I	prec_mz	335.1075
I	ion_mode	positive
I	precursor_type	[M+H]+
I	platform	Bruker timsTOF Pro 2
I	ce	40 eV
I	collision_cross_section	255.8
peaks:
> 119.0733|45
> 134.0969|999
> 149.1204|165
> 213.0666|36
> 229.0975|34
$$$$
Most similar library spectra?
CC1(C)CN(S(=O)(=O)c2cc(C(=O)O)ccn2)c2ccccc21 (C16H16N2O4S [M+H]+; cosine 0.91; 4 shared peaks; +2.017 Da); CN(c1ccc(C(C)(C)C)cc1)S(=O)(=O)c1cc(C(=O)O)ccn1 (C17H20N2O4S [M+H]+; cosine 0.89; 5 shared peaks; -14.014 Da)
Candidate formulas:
C16H18N2O4S (+4.5 ppm), C15H17F3O5 (-7.7 ppm), C14H18N6S2 (-9.6 ppm); 88 CHNOPSFCl formulas within 10 ppm
Neutral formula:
C16H18N2O4S
Annotated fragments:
149.1204 C10H15N+, 134.0969 C9H12N+
Which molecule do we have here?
2-{methyl[4-(propan-2-yl)phenyl]sulfamoyl}pyridine-4-carboxylic acid
Structural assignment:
N(C)(c1ccc(C(C)C)cc1)S(=O)(=O)c1cc(C(=O)O)ccn1
